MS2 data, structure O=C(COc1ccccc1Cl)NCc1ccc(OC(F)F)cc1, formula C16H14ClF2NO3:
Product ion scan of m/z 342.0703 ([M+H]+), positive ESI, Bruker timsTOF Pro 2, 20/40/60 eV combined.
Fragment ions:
short: 141.0106 [C7H6ClO+] / 342.0713 [C16H15ClF2NO3+]
medium: 77.0389 [C6H5+] / 198.0321 [C9H9ClNO2+]
tall: 107.0495 [C7H7O+] / 157.0465 [C8H7F2O+]
CCS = 177.8
